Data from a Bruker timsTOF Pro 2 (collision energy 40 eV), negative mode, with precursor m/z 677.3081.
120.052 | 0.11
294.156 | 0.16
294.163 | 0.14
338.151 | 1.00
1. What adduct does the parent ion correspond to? [2M-H]-
2. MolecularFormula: C19H21N3O3
3. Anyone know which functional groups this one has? carboxylic acid; amide; benzene ring; pyridine; piperidine
4. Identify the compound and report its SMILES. c1(N2CCC(CNC(=O)c3ccc(C(=O)O)cc3)CC2)ccncc1
5. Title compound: 4-({[1-(pyridin-4-yl)piperidin-4-yl]methyl}carbamoyl)benzoic acid
